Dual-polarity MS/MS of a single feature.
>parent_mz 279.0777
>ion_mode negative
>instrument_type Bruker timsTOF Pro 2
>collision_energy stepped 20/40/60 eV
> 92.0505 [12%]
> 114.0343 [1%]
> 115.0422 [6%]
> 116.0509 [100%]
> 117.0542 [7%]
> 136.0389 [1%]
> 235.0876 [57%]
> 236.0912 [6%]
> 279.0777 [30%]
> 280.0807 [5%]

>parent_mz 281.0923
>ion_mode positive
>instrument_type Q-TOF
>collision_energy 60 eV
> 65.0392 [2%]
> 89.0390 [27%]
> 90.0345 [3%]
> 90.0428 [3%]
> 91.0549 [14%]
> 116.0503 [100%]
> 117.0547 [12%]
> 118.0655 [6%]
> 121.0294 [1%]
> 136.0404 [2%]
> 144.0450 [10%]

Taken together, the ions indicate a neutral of 280.0850 from 279.0777 as [M-H]-, 280.0850 from 281.0923 as [M+H]+.
What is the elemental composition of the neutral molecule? C16H12N2O3
Identify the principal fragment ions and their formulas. from the [M+H]+ precursor, 144.0450 C9H6NO+, 118.0655 C8H8N+, 116.0503 C8H6N+, 89.0390 C7H5+
Top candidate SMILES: O=C(O)c1cccc(NC(=O)c2ccc3[nH]ccc3c2)c1
Compound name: 3-(1H-indole-5-amido)benzoic acid
